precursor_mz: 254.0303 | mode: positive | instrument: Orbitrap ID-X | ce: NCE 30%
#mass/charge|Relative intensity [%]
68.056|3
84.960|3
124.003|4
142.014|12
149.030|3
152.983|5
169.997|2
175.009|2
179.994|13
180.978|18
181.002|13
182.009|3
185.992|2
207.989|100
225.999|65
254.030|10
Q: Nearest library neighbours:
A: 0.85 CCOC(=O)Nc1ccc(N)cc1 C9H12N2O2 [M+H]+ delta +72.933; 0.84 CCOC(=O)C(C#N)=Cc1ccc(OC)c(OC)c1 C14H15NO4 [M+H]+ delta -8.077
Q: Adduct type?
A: [M+H]+
Q: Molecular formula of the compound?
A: C11H11NO2S2
Q: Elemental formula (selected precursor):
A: C11H12NO2S2+
Q: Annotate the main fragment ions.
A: 225.999 C9H8NO2S2+; 207.989 C9H6NOS2+; 180.978 C8H5OS2+
Q: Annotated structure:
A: CCOC(=O)c1c(-c2cccs2)csc1N
